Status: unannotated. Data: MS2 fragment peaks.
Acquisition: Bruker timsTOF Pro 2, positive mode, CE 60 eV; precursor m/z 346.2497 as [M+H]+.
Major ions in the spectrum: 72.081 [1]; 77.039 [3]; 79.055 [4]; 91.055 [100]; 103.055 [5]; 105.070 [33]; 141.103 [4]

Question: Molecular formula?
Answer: C20H31N3O2
Question: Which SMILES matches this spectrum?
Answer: CCC(CC)C(NC(=O)N1CCCN(CC)C(=O)C1)c1ccccc1
